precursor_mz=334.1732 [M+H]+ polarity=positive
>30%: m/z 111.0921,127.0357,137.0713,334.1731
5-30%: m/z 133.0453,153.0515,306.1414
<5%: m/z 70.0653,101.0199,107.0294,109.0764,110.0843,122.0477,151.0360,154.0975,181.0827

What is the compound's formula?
C18H21F2N3O
Which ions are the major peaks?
137.0713 C7H9N2O+; 127.0357 C7H5F2+; 111.0921 C6H11N2+
Chemical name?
N-{[1-(2,6-difluorophenyl)cyclobutyl]methyl}-1,3,5-trimethyl-1H-pyrazole-4-carboxamide
Candidate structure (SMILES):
Cc1nn(C)c(C)c1C(=O)NCC1(c2c(F)cccc2F)CCC1
Instrument:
Bruker timsTOF Pro 2
Which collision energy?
20/40/60 eV combined
Collision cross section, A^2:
179.9
